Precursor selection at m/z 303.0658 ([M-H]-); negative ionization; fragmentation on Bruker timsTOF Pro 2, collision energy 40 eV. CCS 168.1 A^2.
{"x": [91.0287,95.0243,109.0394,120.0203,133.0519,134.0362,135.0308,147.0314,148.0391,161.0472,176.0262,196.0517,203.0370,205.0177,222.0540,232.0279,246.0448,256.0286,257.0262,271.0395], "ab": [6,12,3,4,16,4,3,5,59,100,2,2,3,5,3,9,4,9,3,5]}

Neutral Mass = 304.0727
Precursor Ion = C14H12ClN4O2-
Fragments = 256.0286 C13H7ClN3O-, 161.0472 C7H5N4O-, 133.0519 C6H5N4-
Formula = C14H13ClN4O2
Rdbe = 10
Groups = alcohol, benzene ring, pyrimidine, aryl chloride
Smiles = Cc1noc2ncnc(NC(CO)c3cccc(Cl)c3)c12
